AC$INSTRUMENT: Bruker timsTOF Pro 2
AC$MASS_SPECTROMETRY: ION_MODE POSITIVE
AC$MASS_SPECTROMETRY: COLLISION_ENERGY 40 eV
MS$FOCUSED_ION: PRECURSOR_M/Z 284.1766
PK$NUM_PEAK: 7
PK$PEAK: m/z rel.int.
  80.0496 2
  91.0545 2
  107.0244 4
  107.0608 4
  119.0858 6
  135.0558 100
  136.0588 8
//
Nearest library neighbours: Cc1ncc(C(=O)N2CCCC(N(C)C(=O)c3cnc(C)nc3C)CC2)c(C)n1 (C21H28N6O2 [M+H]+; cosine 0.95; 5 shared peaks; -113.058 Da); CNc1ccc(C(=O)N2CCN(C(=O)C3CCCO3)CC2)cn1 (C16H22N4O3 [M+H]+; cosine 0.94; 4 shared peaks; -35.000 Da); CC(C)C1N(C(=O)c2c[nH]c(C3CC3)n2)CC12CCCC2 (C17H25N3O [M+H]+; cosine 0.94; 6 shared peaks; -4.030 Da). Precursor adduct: [M+H]+. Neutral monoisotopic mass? 283.1685. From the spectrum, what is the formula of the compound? C17H21N3O. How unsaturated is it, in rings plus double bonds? 9. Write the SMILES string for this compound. C1Cc2nc(C(=O)N(C)CCc3ccccc3C)cn2C1.
